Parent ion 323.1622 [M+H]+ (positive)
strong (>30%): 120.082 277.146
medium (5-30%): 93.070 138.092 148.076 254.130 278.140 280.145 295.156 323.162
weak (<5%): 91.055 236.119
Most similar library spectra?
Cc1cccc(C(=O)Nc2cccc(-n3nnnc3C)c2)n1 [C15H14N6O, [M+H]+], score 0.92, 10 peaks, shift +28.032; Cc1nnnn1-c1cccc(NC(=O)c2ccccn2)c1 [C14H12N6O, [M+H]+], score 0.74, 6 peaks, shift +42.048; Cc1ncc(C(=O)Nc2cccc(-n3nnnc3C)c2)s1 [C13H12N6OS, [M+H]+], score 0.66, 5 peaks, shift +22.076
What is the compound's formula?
C17H18N6O
Note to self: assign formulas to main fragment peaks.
148.076 C9H10NO+, 120.082 C8H10N+
Structural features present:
amide, benzene ring, pyridine
Deduced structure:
Cc1nnnn1-c1cccc(NC(=O)c2cccc(C(C)C)n2)c1
MS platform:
Bruker timsTOF Pro 2
Energy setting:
20 eV
CCS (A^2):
187.9
